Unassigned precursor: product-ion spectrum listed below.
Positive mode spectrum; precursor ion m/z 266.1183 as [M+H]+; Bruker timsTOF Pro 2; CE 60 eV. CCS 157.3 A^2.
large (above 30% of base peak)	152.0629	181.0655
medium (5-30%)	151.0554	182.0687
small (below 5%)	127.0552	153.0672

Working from [M+H]+: M = 266.1183 - 1.0073 = 265.1110 Da.
Candidates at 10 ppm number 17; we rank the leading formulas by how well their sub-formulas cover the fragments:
C17H15NO2 +2.8 ppm, 92%
C9H19N3O4S +5.3 ppm, 92%
C10H12FN7O +8.6 ppm, 92%
C7H13F2N7O2 +4.3 ppm, 74%
C9H17ClFN5O +1.7 ppm, 70%
Candidate C17H15NO2 preferred (+2.8 ppm, RDBE 11); candidates such as C9H19N3O4S achieve the same coverage only with more heteroatom kinds.
Subformula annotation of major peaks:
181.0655 C13H9O+, loss of C4H7NO
152.0629 C12H8+, loss of C5H8NO2
151.0554 C12H7+, loss of C5H9NO2
Interpreted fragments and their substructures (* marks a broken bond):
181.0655 *C1c2ccccc2Oc2ccccc21
Solution: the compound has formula C17H15NO2 and SMILES C=CCNC(=O)C1c2ccccc2Oc2ccccc21.
